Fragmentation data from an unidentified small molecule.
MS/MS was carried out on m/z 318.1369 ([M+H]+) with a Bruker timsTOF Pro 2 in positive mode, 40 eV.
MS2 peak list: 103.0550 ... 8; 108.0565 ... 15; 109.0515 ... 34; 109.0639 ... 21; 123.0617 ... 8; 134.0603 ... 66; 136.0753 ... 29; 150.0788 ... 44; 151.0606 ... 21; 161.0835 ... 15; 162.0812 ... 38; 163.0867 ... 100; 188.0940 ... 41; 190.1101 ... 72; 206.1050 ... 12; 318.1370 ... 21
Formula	C15H16FN5O2
Name	1-(3-fluorophenoxy)-3-({5-methyl-[1,2,4]triazolo[1,5-a]pyrimidin-7-yl}amino)propan-2-ol
Smiles	Cc1cc(NCC(O)COc2cccc(F)c2)n2ncnc2n1
